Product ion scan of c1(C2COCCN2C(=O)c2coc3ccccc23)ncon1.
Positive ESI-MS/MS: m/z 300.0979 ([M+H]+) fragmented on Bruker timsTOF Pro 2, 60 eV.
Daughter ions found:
Abundant, 30-100%: [89.039 [C7H5+],145.029 [C9H5O2+]]
Less abundant, 5-30%: [117.034 [C8H5O+]]
Collision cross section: 163.4
